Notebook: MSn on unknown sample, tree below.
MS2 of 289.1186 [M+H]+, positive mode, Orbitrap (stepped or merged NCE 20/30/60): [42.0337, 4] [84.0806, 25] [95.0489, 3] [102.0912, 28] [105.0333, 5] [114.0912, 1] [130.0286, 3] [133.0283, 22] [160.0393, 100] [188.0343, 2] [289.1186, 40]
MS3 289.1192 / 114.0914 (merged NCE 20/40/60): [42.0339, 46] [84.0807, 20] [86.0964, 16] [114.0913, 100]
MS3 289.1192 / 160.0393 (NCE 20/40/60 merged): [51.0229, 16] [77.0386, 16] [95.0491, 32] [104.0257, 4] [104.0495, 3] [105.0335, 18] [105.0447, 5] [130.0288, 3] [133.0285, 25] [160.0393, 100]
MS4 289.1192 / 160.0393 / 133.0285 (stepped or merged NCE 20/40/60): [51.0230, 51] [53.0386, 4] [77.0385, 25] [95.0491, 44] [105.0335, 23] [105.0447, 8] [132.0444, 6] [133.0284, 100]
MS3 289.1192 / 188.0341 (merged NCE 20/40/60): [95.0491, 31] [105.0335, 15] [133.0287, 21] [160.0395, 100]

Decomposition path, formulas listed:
C15H17N2O4+, minus C9H5NO3 gives C6H12NO+
C15H17N2O4+, minus C6H11NO2 gives C9H6NO2+, minus CHN gives C8H5O2+
C15H17N2O4+, minus C5H11NO gives C10H6NO3+
{"formula": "C15H16N2O4", "smiles": "CCC1(O)CN(C(=O)CN2C(=O)c3ccccc3C2=O)C1"}
